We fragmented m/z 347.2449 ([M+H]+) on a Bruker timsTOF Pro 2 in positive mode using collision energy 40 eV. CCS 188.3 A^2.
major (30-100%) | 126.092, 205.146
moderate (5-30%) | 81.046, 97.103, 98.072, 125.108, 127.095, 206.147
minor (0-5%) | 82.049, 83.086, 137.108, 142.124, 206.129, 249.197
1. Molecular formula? C19H30N4O2
2. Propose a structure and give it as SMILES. O=C(CC1CCCCC1)NC1CCC(C(=O)NCc2ncc[nH]2)CC1
